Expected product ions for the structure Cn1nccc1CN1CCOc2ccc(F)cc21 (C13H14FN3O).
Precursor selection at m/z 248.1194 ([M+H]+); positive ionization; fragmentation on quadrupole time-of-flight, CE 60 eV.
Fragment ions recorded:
# Big peaks (> 30 %)
83.030 / 95.061 / 138.035
# Mid-size peaks (5–30 %)
83.061 / 95.030 / 110.041 / 111.025
# Small peaks (≤ 5 %)
68.050 / 75.023 / 81.045 / 109.045 / 166.067
CCS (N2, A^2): 156.3
